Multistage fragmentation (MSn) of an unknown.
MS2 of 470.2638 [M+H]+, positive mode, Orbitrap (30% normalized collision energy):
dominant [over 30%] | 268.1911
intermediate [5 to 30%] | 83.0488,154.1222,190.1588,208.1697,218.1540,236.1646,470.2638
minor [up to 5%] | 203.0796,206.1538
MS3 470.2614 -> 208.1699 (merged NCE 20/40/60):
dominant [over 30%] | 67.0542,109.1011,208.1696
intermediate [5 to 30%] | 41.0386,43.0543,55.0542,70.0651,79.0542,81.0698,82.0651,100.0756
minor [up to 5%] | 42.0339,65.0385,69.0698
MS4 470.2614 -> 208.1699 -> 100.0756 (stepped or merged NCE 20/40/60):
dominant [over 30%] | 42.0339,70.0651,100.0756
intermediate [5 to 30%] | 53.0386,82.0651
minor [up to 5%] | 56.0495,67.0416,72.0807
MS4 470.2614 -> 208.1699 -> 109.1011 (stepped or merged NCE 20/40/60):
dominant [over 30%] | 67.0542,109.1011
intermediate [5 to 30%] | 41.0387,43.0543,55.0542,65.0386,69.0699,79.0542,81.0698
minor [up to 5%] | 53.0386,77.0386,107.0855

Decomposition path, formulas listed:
C24H35F3N3O3+ -(C11H13F3N2O2)-> C13H22NO+ -(C8H12)-> C5H10NO+
C24H35F3N3O3+ -(C11H13F3N2O2)-> C13H22NO+ -(C5H9NO)-> C8H13+
1. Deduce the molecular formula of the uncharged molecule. C24H34F3N3O3
2. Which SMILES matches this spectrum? COC1COCCC1NC1CCC(C(=O)N2CCc3ncc(C(F)(F)F)cc3C2)(C(C)C)C1
